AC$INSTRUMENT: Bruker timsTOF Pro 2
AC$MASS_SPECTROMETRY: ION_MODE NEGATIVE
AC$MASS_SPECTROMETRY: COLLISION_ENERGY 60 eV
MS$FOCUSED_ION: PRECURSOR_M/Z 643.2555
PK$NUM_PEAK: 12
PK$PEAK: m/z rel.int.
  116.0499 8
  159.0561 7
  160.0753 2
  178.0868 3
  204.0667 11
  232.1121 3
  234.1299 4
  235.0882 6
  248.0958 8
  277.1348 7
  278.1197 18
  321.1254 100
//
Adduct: [2M-H]-
Formula: C19H18N2O3
Fragments: 321.1254 C19H17N2O3-; 277.1348 C18H17N2O-; 204.0667 C11H10NO3-; 159.0561 C9H7N2O-; 116.0499 C8H6N-
Rdbe: 12
Smiles: CC(Cc1ccc(NC(=O)c2cc3ccccc3[nH]2)cc1)C(=O)O
